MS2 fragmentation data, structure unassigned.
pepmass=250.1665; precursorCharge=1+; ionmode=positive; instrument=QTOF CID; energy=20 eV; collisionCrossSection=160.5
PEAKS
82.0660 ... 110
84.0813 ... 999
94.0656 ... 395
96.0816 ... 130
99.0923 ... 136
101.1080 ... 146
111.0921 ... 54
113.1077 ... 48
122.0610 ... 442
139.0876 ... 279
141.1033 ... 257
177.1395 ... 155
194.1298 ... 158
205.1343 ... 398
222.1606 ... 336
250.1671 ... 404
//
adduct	[M+H]+
formula	C12H19N5O
smiles	NC1CCCN(C(=O)Cn2cc(C3CC3)nn2)C1
